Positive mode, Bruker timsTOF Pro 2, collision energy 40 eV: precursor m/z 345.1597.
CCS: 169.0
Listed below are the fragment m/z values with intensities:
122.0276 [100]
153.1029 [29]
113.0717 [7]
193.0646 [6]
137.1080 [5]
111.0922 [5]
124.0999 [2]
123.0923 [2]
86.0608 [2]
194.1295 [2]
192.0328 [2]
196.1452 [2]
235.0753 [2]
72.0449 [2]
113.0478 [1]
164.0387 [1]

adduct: [M+H]+
precursor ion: C14H25N4O4S+
formula: C14H24N4O4S
groups: amide, sulfonamide, morpholine, pyrazole
smiles: O=S(C)(=O)N(C)CC(=O)N1CCOCC1c1c(C)nn(C)c1C
